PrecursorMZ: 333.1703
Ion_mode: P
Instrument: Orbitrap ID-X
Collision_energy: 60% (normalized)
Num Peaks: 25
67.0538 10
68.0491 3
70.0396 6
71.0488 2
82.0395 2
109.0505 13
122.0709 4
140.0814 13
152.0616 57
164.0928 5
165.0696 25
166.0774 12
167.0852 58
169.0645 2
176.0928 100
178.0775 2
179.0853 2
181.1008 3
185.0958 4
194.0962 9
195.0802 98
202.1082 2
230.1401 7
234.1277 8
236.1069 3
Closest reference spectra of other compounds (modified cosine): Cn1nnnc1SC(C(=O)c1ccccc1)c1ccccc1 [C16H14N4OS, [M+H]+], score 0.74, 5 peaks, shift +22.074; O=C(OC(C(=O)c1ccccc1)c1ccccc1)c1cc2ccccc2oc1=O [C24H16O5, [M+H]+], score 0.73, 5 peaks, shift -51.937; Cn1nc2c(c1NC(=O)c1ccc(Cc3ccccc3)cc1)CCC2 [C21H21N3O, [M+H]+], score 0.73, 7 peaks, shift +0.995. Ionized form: [M+H]+. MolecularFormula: C20H20N4O. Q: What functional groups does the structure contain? amide; benzene ring. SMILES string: Cc1ccc(-c2ccc(C(=O)N3CC(Cn4ccnn4)C3)cc2)cc1.
